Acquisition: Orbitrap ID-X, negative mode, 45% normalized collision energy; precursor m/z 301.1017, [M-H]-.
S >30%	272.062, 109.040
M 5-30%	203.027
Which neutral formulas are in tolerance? C16H18N2O2S (+0.3 ppm), C24H14 (-1.9 ppm), C9H18N8S2 (-2.0 ppm), C10H24Cl2N4S (-3.0 ppm), C9H21ClFN4O2P (+5.0 ppm); 23 CHNOPSFCl formulas within 5 ppm
Which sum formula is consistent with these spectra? C16H18N2O2S
Precursor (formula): C16H17N2O2S-
Key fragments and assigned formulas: 272.062 C14H12N2O2S-
Groups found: amide, benzene ring, thiazole
Top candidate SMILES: CCOc1ccc(-c2nc(NC(=O)C3CC3)sc2C)cc1
